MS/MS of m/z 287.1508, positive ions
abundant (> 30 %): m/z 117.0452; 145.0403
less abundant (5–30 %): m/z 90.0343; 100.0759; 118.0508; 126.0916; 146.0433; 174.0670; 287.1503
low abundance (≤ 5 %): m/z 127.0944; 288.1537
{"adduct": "[M+H]+", "formula": "C15H18N4O2", "fragments": "174.0670 C9H8N3O+; 145.0403 C8H5N2O+; 126.0916 C7H12NO+; 117.0452 C7H5N2+; 100.0759 C5H10NO+", "name": "5-[3-(morpholin-4-yl)azetidine-1-carbonyl]-1H-1,3-benzodiazole", "smiles": "C1CN(C2CN(C(=O)c3ccc4[nH]cnc4c3)C2)CCO1", "instrument": "Bruker timsTOF Pro 2", "collision_energy": "20/40/60 eV combined", "ccs": "171.8"}
